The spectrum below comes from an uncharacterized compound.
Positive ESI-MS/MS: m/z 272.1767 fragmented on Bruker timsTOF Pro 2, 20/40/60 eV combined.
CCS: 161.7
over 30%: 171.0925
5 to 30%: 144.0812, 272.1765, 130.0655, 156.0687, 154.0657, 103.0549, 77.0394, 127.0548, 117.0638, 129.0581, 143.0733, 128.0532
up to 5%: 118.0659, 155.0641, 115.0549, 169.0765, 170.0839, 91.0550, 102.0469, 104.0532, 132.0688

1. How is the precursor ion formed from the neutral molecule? [M+H]+
2. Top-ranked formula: C16H21N3O
3. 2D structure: Cc1ccn(-c2ccccc2CNC2CCOC2C)n1
